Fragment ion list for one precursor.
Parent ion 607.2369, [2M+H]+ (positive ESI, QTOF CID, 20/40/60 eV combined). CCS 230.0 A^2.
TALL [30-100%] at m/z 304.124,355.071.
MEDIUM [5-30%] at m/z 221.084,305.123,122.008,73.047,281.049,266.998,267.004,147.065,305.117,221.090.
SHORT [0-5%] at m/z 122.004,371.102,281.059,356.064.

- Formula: C14H17N5OS
- Substance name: 5-{[2-(4-ethyl-4H-1,2,4-triazol-3-yl)morpholin-4-yl]methyl}thiophene-3-carbonitrile
- Inferred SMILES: N#Cc1csc(CN2CCOC(c3nncn3CC)C2)c1
